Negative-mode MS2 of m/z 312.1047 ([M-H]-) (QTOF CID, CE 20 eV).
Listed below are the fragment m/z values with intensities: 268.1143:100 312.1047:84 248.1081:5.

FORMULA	C18H16FNO3
FRAGMENTS	268.1143 C17H15FNO-; 248.1081 C17H14NO-
SMILES	Cc1ccc2c(c1)CN(C(=O)c1cc(F)cc(C(=O)O)c1)CC2
